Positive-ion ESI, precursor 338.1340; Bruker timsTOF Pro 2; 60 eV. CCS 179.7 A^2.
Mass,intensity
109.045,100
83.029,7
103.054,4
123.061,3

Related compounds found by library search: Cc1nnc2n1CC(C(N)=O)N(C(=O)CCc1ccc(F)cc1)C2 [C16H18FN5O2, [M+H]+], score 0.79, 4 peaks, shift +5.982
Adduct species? [M+H]+
State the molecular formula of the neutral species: C16H20FN3O2S
What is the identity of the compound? N-[1-(4-fluorophenyl)-2-methylpropyl]-2-{[(3-methyl-1,2,4-oxadiazol-5-yl)methyl]sulfanyl}acetamide
Which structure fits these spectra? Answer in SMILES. Cc1noc(CSCC(=O)NC(c2ccc(F)cc2)C(C)C)n1
